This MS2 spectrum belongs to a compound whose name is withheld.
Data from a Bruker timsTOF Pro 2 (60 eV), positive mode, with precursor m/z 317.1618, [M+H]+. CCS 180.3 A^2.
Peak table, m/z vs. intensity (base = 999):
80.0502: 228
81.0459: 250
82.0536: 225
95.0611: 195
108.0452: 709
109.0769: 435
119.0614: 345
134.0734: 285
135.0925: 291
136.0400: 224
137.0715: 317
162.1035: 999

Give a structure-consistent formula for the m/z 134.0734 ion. C7H8N3+
Empirical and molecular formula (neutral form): C16H20N4O3
How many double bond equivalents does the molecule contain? 9
Name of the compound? N-[(2S,3S)-2-(1-ethyl-1H-imidazol-2-yl)oxolan-3-yl]-2-hydroxy-6-methylpyridine-4-carboxamide
Resolved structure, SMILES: CCn1ccnc1C1OCCC1NC(=O)c1cc(C)nc(O)c1
